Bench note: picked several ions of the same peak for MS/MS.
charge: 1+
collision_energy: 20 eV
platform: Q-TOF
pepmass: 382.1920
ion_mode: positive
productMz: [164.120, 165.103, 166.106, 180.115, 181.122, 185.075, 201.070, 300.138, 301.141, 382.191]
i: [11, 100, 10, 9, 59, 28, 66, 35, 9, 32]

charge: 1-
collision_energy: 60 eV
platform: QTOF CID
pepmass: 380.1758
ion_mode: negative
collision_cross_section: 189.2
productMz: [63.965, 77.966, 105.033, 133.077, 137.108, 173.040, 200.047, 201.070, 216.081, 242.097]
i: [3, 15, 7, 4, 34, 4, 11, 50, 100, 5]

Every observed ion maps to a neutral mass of 381.1847 from 382.1920 as [M+H]+; 381.1831 from 380.1758 as [M-H]-.
Top-ranked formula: C17H27N5O3S. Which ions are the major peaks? from the [M+H]+ precursor, 300.138 C13H22N3O3S+; 185.075 C8H13N2OS+; 180.115 C9H14N3O+; 165.103 C9H13N2O+; 164.120 C9H14N3+. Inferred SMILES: CCc1nn(C)c(CC)c1S(=O)(=O)NC1CCCOC1c1cnn(C)c1.
